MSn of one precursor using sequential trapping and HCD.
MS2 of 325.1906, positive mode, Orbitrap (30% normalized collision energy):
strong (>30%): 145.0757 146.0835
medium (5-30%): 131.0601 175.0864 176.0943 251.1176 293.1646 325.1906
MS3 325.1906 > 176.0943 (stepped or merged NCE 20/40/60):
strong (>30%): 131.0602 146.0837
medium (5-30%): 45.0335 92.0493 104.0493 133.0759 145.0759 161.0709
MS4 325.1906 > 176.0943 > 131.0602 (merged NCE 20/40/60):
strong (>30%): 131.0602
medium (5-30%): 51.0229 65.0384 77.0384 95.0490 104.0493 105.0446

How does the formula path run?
C20H25N2O2+ -(C10H13O)-> C10H12N2O+ -(C2H5O)-> C8H7N2+
Question: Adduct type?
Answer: [M+H]+
Question: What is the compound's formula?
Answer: C20H24N2O2
Question: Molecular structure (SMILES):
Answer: COCn1c(COc2cc(C)ccc2C(C)C)nc2ccccc21
